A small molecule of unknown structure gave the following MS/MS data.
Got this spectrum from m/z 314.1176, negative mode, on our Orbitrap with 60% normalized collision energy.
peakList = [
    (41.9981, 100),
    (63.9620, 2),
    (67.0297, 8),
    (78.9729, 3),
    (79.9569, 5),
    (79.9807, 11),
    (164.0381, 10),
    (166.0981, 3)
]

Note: [M-H]- assumed; M = 314.1176 + 1.0073 = 315.1249 Da.
Entry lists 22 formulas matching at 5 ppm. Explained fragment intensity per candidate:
C13H21N3O4S -1.3 ppm, 100%
C8H22ClN7O2S +1.4 ppm, 94%
C10H22FN3O5S -4.9 ppm, 98%
Candidate C13H21N3O4S preferred (-1.3 ppm, RDBE 5); candidates such as C10H22FN3O5S achieve the same coverage only with more heteroatom kinds.
What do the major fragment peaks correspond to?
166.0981 C8H12N3O-, loss of C5H8O3S
164.0381 C5H10NO3S-, loss of C8H10N2O
79.9807 H2NO2S-, loss of C13H18N2O2
79.9569 O3S-, loss of C13H20N3O
67.0297 C3H3N2-, loss of C10H17NO4S
41.9981 CNO-, loss of C12H20N2O3S; cyanate
Possible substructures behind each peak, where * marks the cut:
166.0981 *NC(=O)c1cnn(C(C)(C)C)c1
164.0381 *NS(=O)(=O)C1CCCOC1
79.9807 *NS(*)(=O)=O
67.0297 *c1cnn(*)c1
Name: 1-tert-butyl-N-(oxane-3-sulfonyl)-1H-pyrazole-4-carboxamide; Formula: C13H21N3O4S; SMILES: CC(C)(C)n1cc(C(=O)NS(=O)(=O)C2CCCOC2)cn1
